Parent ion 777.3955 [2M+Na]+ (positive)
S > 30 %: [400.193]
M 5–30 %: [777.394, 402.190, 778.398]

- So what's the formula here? C21H31NO3S
- Which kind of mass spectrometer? Bruker timsTOF Pro 2
- Energy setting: 20 eV
- CCS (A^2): 284.8
